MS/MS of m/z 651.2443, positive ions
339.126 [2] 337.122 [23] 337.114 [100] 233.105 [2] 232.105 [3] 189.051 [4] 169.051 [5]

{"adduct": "[2M+Na]+", "formula": "C17H18N2O4", "rdbe": "10", "smiles": "O=C(NC1CCCC(C(=O)O)C1)c1cc2ccccc2c(=O)[nH]1", "name": "(1R,3S)-3-(1-oxo-1,2-dihydroisoquinoline-3-amido)cyclohexane-1-carboxylic acid", "instrument": "Bruker timsTOF Pro 2", "collision_energy": "40 eV", "ccs": "234.0"}
